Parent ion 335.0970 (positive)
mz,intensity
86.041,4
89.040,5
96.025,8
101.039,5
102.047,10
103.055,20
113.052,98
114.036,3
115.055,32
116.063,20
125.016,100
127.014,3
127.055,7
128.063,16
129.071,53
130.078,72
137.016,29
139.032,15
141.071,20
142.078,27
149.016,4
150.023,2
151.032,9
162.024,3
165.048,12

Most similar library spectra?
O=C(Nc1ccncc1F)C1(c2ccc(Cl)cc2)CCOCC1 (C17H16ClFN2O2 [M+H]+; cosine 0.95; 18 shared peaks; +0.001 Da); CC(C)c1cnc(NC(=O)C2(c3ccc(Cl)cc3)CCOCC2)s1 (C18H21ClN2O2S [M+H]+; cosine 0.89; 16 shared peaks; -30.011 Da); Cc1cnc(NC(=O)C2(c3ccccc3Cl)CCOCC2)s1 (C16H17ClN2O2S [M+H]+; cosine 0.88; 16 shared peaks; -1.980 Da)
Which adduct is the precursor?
[M+H]+
Which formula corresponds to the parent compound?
C17H16ClFN2O2
Assign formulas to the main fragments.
113.052 C5H6FN2+; 96.025 C5H3FN+
Any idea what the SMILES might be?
O=C(Nc1ccncc1F)C1(c2cccc(Cl)c2)CCOCC1
Instrument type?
Bruker timsTOF Pro 2
Which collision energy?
60 eV
